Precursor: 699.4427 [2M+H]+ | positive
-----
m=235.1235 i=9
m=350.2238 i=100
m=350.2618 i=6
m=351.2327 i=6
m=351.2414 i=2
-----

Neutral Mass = 349.2166
Formula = C19H28FN3O2
Smiles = CCN1CCN(c2ccc(C(=O)N3CC(C)OC(C)C3)cc2F)CC1
Name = 4-[4-(4-ethylpiperazin-1-yl)-3-fluorobenzoyl]-2,6-dimethylmorpholine
Instrument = Bruker timsTOF Pro 2
Collision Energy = 60 eV
Ccs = 277.7
